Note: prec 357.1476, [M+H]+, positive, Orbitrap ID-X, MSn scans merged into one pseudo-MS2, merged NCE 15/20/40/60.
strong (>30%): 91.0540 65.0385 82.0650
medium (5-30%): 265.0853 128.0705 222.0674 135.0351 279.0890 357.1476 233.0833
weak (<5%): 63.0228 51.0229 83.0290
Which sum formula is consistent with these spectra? C16H24N2O5S
Candidate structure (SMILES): COCCN(Cc1ccccc1)S(=O)(=O)N1CCC(C(=O)O)CC1
